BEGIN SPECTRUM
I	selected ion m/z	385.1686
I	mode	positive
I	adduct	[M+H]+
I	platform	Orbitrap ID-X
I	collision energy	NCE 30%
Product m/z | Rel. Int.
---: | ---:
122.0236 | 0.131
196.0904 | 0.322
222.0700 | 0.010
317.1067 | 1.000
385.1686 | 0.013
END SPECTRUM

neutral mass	384.1620
precursor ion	C20H25N4O2S+
fragments	317.1067 C15H17N4O2S+; 196.0904 C9H14N3S+; 122.0236 C6H4NO2+
formula	C20H24N4O2S
rdbe	11
groups	amide; aniline nitrogen; pyridine; pyrrolidine; thiazole
smiles	O=C(c1ccc(OC2CCCC2)nc1)N1CC2CN(c3nccs3)CC2C1
